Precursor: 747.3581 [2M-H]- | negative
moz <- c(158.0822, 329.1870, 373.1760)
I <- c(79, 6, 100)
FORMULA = C20H26N2O5
GROUPS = carboxylic acid; amide; lactam; benzene ring
SMILES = Cc1ccc(N2CCC(C(=O)N(CC(=O)O)C3CCOCC3)C2=O)cc1C
INSTRUMENT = Bruker timsTOF Pro 2
COLLISION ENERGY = stepped 20/40/60 eV
CCS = 277.9
